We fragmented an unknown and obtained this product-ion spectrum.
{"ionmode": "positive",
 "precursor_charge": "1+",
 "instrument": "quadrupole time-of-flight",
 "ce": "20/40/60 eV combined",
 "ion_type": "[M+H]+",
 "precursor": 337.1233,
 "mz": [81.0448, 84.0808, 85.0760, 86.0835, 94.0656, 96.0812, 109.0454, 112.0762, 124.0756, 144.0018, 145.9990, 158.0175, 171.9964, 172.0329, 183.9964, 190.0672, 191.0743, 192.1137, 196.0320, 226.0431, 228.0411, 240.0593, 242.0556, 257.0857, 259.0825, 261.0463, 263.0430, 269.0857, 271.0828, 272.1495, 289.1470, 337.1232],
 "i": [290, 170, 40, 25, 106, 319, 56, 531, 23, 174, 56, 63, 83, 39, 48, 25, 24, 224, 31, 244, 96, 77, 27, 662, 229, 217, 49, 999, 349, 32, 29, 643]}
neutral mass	336.1153
precursor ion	C16H19ClFN4O+
fragments	269.0857 C13H15ClFN2O+, 257.0857 C12H15ClFN2O+, 112.0762 C6H10NO+, 96.0812 C6H10N+, 81.0448 C4H5N2+
diagnostic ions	84.0808 = tetrahydropyridinium (piperidine type)
formula	C16H18ClFN4O
rdbe	9
groups	amide, tertiary amine, benzene ring, piperidine, imidazole, aryl fluoride, aryl chloride
smiles	O=C(Nc1ccc(F)c(Cl)c1)C1CCN(Cc2ncc[nH]2)CC1
